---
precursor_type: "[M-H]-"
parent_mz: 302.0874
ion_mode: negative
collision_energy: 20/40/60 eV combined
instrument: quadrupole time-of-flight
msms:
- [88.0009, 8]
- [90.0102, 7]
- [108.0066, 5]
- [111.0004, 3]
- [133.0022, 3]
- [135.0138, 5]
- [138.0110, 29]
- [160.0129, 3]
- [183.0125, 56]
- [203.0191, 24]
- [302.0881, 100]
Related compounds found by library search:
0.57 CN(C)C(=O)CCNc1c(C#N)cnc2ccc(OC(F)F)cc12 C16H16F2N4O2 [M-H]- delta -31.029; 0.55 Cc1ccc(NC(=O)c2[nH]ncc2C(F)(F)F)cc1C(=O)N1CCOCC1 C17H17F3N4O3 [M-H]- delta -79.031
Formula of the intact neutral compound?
C11H12F3N5O2
What's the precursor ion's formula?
C11H11F3N5O2-
Proposed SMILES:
CC(=O)NC(C)(C)c1noc(-c2[nH]ncc2C(F)(F)F)n1
Name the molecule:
N-(2-{5-[4-(trifluoromethyl)-1H-pyrazol-5-yl]-1,2,4-oxadiazol-3-yl}propan-2-yl)acetamide
